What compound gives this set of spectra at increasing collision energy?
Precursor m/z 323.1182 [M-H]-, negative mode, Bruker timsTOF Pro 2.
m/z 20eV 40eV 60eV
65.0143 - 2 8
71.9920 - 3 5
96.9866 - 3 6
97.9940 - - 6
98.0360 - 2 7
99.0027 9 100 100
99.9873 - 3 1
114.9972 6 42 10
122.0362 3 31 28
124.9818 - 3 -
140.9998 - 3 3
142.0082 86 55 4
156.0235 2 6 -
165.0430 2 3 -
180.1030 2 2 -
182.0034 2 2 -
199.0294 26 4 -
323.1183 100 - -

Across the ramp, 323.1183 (C14H19N4O3S-) is the base peak at the low end and 99.0027 (C3H3N2S-) at the high end.
Q: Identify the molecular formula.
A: C14H20N4O3S
Q: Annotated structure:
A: NC(=O)c1cnc(NC(=O)CNC(=O)CCC2CCCC2)s1
